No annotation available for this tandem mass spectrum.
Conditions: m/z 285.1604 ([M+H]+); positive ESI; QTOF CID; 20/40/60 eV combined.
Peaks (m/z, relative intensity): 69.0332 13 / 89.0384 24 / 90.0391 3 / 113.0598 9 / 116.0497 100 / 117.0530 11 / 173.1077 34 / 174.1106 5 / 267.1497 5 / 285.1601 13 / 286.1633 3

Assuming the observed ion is [M+H]+, M is 285.1604 - 1.0073 = 284.1531 Da.
Filtering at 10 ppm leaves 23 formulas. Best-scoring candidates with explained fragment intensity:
C17H20N2O2 +2.3 ppm, 83%
C7H18F2N8O2 +3.7 ppm, 71%
C10H17FN8O +7.7 ppm, 76%
The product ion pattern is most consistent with C17H20N2O2 (mass error +2.3 ppm, RDBE 9).
Fragment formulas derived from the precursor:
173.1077 C11H13N2+, loss of C6H8O2
116.0497 C8H6N+, loss of C9H15NO2
113.0598 C6H9O2+, loss of C11H12N2
89.0384 C7H5+, loss of C10H16N2O2
69.0332 C4H5O+, loss of C13H16N2O
Substructure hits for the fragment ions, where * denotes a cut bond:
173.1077 *N(Cc1ccc(C#N)cc1)C1CC1
116.0497 *Cc1ccc(C#N)cc1
113.0598 *C(=O)C1CCOC1C
89.0384 *Cc1ccc(*)cc1
The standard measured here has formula C17H20N2O2 and structure c1cc(CN(C(=O)C2CCOC2C)C2CC2)ccc1C#N.
